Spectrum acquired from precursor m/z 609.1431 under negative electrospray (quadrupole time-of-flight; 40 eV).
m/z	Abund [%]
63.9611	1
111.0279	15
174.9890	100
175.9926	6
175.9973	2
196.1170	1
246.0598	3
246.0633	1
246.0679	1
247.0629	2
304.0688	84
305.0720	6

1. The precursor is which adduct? [2M-H]-
2. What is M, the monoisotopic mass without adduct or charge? 305.0756
3. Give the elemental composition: C12H19NO4S2
4. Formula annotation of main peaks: 304.0688 C12H18NO4S2-, 174.9890 C6H7O2S2-, 111.0279 C6H7S-
5. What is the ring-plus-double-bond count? 4
6. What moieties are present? carboxylic acid; sulfonamide; thiophene
7. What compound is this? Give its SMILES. Cc1cc(S(=O)(=O)N(CC(=O)O)CC(C)C)c(C)s1
